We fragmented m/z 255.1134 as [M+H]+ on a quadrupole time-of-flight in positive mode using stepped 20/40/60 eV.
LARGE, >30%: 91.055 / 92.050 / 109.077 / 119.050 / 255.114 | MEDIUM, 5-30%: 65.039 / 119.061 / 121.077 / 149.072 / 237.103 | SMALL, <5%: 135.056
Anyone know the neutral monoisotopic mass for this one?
254.1055
Peak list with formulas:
237.103 C15H13N2O+; 121.077 C7H9N2+; 119.061 C7H7N2+; 119.050 C8H7O+; 109.077 C6H9N2+; 92.050 C6H6N+; 91.055 C7H7+; 65.039 C5H5+
m/z 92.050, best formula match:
C6H6N+
What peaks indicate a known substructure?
91.055 = benzyl/tropylium
Suggest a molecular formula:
C15H14N2O2
Rings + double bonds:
10
Structural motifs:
amide, benzene ring, pyridine
Enter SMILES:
c12ccccc1C(C(=O)Nc1cccc(C)n1)CO2
